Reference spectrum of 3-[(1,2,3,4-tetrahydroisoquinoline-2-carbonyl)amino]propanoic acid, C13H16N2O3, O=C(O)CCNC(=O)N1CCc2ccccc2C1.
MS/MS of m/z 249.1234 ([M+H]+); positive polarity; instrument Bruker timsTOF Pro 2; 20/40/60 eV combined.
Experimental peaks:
# HIGH [> 30 %]
115.055 [C9H7+], 142.066 [C10H8N+], 160.076 [C10H10NO+]
# MID [5–30 %]
116.052 [C8H6N+], 117.071 [C9H9+], 140.050 [C10H6N+], 178.087, 231.113 [C13H15N2O2+]
